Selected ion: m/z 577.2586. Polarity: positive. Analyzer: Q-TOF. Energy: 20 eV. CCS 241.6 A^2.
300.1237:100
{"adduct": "[2M+Na]+", "neutral_mass": "277.1339", "formula": "C13H16FN5O"}
